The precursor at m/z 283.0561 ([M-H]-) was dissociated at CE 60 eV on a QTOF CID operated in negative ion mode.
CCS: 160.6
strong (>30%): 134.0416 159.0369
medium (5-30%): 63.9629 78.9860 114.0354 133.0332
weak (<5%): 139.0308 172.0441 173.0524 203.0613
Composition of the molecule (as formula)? C12H13FN2O3S
Groups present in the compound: amide; benzene ring; indole; aryl fluoride
SMILES: N(CCS(C)(=O)=O)C(=O)c1c[nH]c2ccc(F)cc12
